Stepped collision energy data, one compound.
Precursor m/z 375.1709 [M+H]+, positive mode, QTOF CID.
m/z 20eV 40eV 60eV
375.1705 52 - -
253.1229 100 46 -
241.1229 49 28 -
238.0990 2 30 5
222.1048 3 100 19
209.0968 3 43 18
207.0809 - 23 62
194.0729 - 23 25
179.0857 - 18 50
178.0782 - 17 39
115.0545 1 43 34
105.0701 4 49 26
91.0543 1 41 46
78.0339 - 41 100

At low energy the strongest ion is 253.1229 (C17H17O2+), but at high energy 78.0339 (C5H4N+) outgrows it.
1. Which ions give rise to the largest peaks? 253.1229 C17H17O2+, 241.1229 C16H17O2+, 238.0990 C16H14O2+, 222.1048 C16H14O+, 209.0968 C15H13O+, 207.0809 C15H11O+, 194.0729 C14H10O+, 179.0857 C14H11+
2. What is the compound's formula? C23H22N2O3
3. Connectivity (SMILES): COc1cc2c(cc1OC)C(c1ccccc1)N(C(=O)c1ccccn1)CC2
